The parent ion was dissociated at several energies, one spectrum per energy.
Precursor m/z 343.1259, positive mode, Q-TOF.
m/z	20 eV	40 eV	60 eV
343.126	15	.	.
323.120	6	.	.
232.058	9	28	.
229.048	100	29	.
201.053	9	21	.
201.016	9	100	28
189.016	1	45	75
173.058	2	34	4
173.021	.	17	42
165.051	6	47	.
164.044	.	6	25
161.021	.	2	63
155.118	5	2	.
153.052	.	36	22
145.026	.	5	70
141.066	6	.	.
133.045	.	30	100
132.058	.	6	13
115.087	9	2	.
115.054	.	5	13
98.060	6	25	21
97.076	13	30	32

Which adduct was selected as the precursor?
[M+H]+
Product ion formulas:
232.058 C10H9F3NO2+; 229.048 C11H8F3O2+; 201.053 C10H8F3O+; 201.016 C9H4F3O2+; 189.016 C8H4F3O2+; 173.058 C9H8F3+; 173.021 C8H4F3O+; 165.051 C10H7F2+
Anyone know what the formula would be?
C16H17F3N2O3
Putative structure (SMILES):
C=CCOc1ccc(C(F)(F)F)cc1C(=O)N1CCNC(=O)CC1
